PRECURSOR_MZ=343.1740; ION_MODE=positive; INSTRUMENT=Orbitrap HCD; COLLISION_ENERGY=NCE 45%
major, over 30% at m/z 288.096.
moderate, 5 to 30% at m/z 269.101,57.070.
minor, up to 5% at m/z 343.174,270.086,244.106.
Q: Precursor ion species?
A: [M+H]+
Q: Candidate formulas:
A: C16H21F3N4O (-0.1 ppm), C18H25ClF2N2 (-2.1 ppm), C12H28FN4O2PS (+3.7 ppm), C21H26O2S (+4.0 ppm); 26 CHNOPSFCl formulas within 5 ppm
Q: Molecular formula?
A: C16H21F3N4O
Q: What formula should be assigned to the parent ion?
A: C16H22F3N4O+
Q: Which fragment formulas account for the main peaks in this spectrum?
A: 269.101 C12H12F3N4+, 244.106 C11H13F3N3+, 57.070 C4H9+
Q: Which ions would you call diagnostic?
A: 57.070 = butyl cation
Q: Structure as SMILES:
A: CC(C)CNC(=O)c1cc2nc(C(C)(C)C)cc(C(F)(F)F)n2n1
Q: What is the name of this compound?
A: 5-tert-butyl-N-(2-methylpropyl)-7-(trifluoromethyl)pyrazolo[1,5-a]pyrimidine-2-carboxamide
